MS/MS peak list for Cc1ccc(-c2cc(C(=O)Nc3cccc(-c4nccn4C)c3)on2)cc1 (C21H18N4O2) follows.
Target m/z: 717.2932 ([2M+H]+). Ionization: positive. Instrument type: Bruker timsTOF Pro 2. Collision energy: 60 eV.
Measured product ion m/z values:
158.061 (32) = C10H8NO+;
174.101 (22) = C10H12N3+;
184.088 (100) = C11H10N3+;
200.083 (98) = C11H10N3O+;
331.157 (11) = C20H19N4O+;
359.152 (81) = C21H19N4O2+
Ion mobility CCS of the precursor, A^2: 270.3
